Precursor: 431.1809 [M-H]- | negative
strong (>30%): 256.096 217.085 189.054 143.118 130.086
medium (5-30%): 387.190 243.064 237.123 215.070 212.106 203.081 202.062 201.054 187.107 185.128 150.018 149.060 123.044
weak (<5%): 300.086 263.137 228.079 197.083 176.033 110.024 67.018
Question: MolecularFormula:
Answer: C22H28N2O7
Question: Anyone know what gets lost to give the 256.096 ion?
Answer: C7H13NO4
Question: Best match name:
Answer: EiM07-28458
Question: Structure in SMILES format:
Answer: Cc1c(CCC(=O)NCC(=O)NC(CC(C)C)C(=O)O)c(=O)oc2c(C)c(O)ccc12
Question: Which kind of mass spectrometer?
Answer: Orbitrap ID-X
Question: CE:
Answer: NCE 45
